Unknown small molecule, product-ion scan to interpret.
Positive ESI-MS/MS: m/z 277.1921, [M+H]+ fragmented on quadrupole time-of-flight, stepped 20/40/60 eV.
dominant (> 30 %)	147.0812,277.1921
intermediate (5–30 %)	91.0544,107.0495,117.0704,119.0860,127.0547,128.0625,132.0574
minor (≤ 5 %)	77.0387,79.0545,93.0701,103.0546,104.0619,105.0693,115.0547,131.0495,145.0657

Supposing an [M+H]+ ion, M works out to 277.1921 - 1.0073 = 276.1848 Da.
Accurate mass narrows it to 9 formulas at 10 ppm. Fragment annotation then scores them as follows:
C9H24N8S +1.3 ppm, 2%
C16H24N2O2 +3.8 ppm, 95%
C11H25ClN6 +6.9 ppm, 50%
C11H22F2N6 -9.3 ppm, 10%
C9H21FN8O +9.4 ppm, 66%
Since C16H24N2O2 explains more fragment intensity than any rival, it was chosen (+3.8 ppm, RDBE 6).
Interpretation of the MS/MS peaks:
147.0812 C10H11O+, loss of C6H14N2O
132.0574 C9H8O+, loss of C7H17N2O
128.0625 C10H8+, loss of C6H17N2O2
127.0547 C10H7+, loss of C6H18N2O2
119.0860 C9H11+, loss of C7H14N2O2
107.0495 C7H7O+, loss of C9H18N2O; hydroxybenzyl
91.0544 C7H7+, loss of C9H18N2O2; benzyl/tropylium
Putative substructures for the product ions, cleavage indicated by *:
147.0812 *CCc1ccc2c(c1)CCO2
132.0574 *Cc1ccc2c(c1)CCO2
In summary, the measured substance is c1cc2c(cc1CCN1CCNC(CCO)C1)CCO2, of composition C16H24N2O2.
Caveat: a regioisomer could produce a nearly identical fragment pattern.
